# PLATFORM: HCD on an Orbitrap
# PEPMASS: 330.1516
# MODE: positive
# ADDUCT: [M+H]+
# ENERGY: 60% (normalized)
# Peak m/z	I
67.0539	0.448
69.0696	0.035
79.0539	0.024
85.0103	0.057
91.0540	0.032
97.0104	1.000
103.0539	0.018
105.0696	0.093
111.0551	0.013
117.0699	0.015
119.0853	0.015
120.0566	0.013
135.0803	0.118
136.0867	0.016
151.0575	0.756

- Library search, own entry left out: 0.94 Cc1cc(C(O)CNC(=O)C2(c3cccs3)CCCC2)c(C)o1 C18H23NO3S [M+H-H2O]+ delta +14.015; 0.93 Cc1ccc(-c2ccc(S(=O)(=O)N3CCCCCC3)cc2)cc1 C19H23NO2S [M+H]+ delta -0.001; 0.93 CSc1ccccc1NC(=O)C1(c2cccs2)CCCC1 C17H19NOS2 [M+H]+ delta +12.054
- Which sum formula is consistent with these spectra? C19H23NO2S
- Precursor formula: C19H24NO2S+
- What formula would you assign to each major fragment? 151.0575 C9H11S+; 97.0104 C5H5S+; 67.0539 C5H7+
- rdbe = 9
- Best-matching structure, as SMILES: COc1cccc(CCNC(=O)C2(c3cccs3)CCCC2)c1
